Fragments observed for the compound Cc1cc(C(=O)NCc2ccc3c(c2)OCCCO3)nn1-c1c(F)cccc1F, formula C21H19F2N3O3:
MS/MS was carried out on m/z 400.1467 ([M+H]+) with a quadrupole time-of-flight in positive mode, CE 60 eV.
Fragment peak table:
77.0387,15 79.0541,10 91.0544,5 105.0337,8 107.0494,9 115.0546,5 117.0702,8 123.0445,26 135.0445,100 152.0307,4 163.0759,26 221.0527,14
